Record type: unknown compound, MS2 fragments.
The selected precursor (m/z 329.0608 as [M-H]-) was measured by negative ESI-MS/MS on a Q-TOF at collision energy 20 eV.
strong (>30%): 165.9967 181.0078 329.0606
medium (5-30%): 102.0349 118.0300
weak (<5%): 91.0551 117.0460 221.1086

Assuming [M-H]-, what neutral mass results? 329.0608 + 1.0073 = 330.0681 Da.
Mass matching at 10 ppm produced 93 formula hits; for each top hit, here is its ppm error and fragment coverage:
C9H14N8O2S2 -0.1 ppm, 99%
C15H12FN4O2P -0.3 ppm, 99%
C13H15FN2O5S -1.5 ppm, 100%
C16H14N2O4S +2.0 ppm, 100%
Coverage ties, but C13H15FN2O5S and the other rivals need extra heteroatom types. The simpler C16H14N2O4S is right (+2.0 ppm; RDBE 11).
Which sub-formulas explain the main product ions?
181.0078 C7H5N2O2S-, loss of C9H8O2
165.9967 C7H4NO2S-, loss of C9H9NO2
102.0349 C7H4N-, loss of C9H9NO4S
Fragment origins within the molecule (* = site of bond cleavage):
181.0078 *NS(=O)(=O)c1ccc(C#N)cc1
165.9967 *S(=O)(=O)c1ccc(C#N)cc1
102.0349 *c1ccc(C#N)cc1
Structure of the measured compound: 2-(4-cyanobenzenesulfonamido)-3-phenylpropanoic acid, C16H14N2O4S, N#Cc1ccc(S(=O)(=O)NC(Cc2ccccc2)C(=O)O)cc1.
